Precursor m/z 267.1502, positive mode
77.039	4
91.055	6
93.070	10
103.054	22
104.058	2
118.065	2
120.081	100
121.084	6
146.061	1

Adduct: [M+H]+
Neutral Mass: 266.1419
Formula: C17H18N2O
Fragments: 120.081 C8H10N+; 103.054 C8H7+; 93.070 C7H9+; 91.055 C7H7+; 77.039 C6H5+
Smiles: NC(Cc1ccccc1)C(=O)N1Cc2ccccc2C1
Instrument: Bruker timsTOF Pro 2
Collision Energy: 40 eV
